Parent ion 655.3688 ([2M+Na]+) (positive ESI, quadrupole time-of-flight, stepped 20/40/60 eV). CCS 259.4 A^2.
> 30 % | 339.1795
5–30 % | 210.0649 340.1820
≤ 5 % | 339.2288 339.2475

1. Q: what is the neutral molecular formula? C17H24N4O2
2. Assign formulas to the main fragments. 339.1795 C17H24N4NaO2+; 210.0649 C10H9N3NaO+
3. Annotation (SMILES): Cc1ccc2nc(CNC(=O)N3CC(C)OC(C)(C)C3)cn2c1
